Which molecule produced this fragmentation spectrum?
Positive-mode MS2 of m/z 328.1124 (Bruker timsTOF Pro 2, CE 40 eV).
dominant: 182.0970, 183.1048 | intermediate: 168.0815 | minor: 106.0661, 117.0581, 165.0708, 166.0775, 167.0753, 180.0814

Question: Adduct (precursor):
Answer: [M+H]+
Question: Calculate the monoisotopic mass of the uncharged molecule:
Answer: 327.1041
Question: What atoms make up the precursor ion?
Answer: C17H18N3O2S+
Question: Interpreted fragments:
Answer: 183.1048 C13H13N+; 182.0970 C13H12N+; 168.0815 C12H10N+
Question: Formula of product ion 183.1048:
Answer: C13H13N+
Question: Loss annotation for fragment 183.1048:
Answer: C4H5N2O2S
Question: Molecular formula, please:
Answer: C17H17N3O2S
Question: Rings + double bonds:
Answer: 11
Question: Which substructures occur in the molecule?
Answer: aniline nitrogen; sulfonamide; benzene ring; imidazole
Question: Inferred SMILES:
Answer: CN(c1ccccc1-c1ccccc1)S(=O)(=O)c1cn(C)cn1
